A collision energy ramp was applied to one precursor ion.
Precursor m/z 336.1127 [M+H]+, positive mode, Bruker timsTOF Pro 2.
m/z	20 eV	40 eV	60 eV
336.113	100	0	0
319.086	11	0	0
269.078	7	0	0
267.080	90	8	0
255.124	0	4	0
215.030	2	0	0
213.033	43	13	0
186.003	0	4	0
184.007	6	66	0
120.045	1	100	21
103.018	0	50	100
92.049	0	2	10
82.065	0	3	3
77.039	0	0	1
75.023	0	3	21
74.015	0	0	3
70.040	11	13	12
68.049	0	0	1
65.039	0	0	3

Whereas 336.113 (C14H18N5O3S+) is the most intense fragment under gentle conditions, 103.018 (C7H3O+) prevails under harsh ones.
{"formula": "C14H17N5O3S", "smiles": "NC(=O)c1ccc(S(=O)(=O)N2CCC(n3cncn3)CC2)cc1"}
